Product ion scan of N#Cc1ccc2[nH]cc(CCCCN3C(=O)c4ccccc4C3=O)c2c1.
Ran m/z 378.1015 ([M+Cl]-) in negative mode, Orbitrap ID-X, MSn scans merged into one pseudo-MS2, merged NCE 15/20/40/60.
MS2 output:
|| mz || RA || annotation ||
|| 130.017 || 23 ||  ||
|| 146.024 || 94 || C8H4NO2- ||
|| 154.052 || 2 ||  ||
|| 158.012 || 32 ||  ||
|| 159.019 || 7 ||  ||
|| 173.035 || 9 ||  ||
|| 342.125 || 100 || C21H16N3O2- ||
